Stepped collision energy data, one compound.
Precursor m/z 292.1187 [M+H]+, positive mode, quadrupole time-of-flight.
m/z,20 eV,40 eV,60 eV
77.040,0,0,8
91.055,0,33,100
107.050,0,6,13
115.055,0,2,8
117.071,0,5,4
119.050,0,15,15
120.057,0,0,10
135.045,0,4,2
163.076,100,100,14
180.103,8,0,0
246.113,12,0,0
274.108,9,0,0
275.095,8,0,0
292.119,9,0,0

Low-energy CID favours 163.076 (C10H11O2+), whereas high-energy CID favours 91.055 (C7H7+).
{"fragments": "246.113 C14H16NO3+, 163.076 C10H11O2+, 119.050 C8H7O+, 107.050 C7H7O+, 91.055 C7H7+", "formula": "C15H17NO5", "smiles": "O=C(O)C1CC1C(=O)NCCc1ccc2c(c1)OCCO2"}
